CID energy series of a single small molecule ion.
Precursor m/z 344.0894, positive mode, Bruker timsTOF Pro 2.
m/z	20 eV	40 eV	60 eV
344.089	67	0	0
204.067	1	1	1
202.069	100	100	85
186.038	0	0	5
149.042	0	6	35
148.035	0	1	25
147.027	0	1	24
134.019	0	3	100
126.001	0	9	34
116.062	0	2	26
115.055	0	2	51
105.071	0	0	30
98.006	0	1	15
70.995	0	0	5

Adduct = [M+H]+
Fragments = 202.069 C12H12NS+, 126.001 C5H4NOS+, 98.006 C4H4NS+
Formula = C17H17N3OS2
Smiles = Cc1ncsc1C(=O)NCCc1nc(-c2ccccc2)c(C)s1
